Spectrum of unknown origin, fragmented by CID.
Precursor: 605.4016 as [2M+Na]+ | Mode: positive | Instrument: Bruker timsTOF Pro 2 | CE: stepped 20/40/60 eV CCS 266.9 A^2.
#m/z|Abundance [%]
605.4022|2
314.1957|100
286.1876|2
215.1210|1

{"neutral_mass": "291.2059", "fragments": "314.1957 C15H25N5NaO+", "formula": "C15H25N5O", "smiles": "CC(C)(C)c1nc(Cn2cc(C(N)C(C)(C)C)nn2)co1"}
